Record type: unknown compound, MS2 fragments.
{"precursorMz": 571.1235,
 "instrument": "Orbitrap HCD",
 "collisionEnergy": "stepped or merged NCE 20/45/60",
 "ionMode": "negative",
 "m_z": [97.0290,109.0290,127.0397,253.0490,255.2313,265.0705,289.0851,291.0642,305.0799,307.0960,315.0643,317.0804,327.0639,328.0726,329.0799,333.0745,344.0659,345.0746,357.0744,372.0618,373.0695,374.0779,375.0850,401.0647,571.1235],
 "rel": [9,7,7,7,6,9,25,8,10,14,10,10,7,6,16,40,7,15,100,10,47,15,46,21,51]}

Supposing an [M-H]- ion, M works out to 571.1235 + 1.0073 = 572.1308 Da.
Within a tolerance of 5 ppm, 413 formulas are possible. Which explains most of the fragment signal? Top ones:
C30H19F3N4O5 0.0 ppm, 99%
C25H25N4O10P -0.1 ppm, 99%
C26H25ClN4O9 -0.4 ppm, 99%
C31H24O11 -1.9 ppm, 99%
Result: C31H24O11 (-1.9 ppm, RDBE 20). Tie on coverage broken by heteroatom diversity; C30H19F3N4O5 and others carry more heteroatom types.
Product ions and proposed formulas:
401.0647 C23H13O7-, loss of C8H10O4
375.0850 C22H15O6-, loss of C9H8O5
374.0779 C22H14O6-, loss of C9H9O5
373.0695 C22H13O6-, loss of C9H10O5
357.0744 C22H13O5-, loss of C9H10O6
345.0746 C21H13O5-, loss of C10H10O6
333.0745 C20H13O5-, loss of C11H10O6
329.0799 C21H13O4-, loss of C10H10O7
289.0851 C19H13O3-, loss of C12H10O8
Thus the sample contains Xanthoquinodin A1 (C31H24O11), drawn as COC(=O)C12Oc3cc4c(c(O)c3C(O)=C1C(=O)CCC2O)C1C=CC2(C4)C(=O)c3cc(C)cc(O)c3C(O)=C2C1=O.
Dominant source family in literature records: Chaetomiaceae
